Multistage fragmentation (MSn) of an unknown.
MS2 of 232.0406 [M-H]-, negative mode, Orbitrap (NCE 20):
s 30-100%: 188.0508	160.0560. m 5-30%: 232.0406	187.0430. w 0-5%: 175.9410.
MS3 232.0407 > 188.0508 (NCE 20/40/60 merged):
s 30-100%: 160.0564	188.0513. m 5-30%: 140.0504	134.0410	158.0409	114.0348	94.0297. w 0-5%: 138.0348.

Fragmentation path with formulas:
C12H7FNO3- -(CO2)-> C11H7FNO-
Empirical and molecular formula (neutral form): C12H8FNO3
Top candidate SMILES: c1c(C(=O)O)ccc(=O)n1-c1ccc(F)cc1
Structure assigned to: 1-(4-fluorophenyl)-6-oxo-1,6-dihydropyridine-3-carboxylic acid
